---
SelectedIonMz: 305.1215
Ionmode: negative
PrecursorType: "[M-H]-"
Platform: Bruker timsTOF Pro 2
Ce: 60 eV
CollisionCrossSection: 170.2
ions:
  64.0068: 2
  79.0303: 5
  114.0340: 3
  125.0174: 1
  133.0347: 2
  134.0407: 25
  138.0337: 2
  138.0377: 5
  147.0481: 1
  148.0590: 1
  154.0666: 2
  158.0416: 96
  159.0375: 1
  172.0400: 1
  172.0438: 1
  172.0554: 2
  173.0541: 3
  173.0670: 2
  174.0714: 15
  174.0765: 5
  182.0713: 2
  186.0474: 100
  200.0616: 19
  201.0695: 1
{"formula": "C15H16F2N4O", "smiles": "Cc1cnn(Cc2cc(F)ccc2F)c1NC(=O)NC1CC1"}
